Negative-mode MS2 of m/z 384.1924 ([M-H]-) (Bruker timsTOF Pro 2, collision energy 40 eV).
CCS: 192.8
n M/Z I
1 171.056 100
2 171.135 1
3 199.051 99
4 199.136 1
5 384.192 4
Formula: C21H27N3O4
Fragments: 199.051 C11H7N2O2-, 171.056 C10H7N2O-
Smiles: O=C(CCc1nc2ccccc2c(=O)[nH]1)N1CCC(OCC2CCCO2)CC1
